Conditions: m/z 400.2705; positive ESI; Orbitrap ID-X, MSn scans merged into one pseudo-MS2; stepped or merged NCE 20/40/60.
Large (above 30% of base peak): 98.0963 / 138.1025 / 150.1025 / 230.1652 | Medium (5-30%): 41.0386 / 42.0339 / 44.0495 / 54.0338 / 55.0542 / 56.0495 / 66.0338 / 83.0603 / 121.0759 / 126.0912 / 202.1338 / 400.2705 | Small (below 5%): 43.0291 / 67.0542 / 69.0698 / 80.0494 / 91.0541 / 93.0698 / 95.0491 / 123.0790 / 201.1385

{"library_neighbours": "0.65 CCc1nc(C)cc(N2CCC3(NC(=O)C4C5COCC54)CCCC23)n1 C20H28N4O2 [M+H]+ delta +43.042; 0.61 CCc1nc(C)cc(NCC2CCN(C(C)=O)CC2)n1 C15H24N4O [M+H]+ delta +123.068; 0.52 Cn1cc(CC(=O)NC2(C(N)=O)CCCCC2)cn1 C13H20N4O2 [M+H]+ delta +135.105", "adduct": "[M+H]+", "formula": "C22H33N5O2", "fragments": "230.1652 C14H20N3+, 150.1025 C8H12N3+, 138.1025 C7H12N3+", "groups": "amide; lactam; pyrrolidine; pyrimidine", "smiles": "CCc1nc(C)cc(N2CCC3(NC(=O)CN4CCCCCC4=O)CCCC23)n1", "name": "N-[1-(2-ethyl-6-methylpyrimidin-4-yl)-octahydrocyclopenta[b]pyrrol-3a-yl]-2-(2-oxoazepan-1-yl)acetamide"}
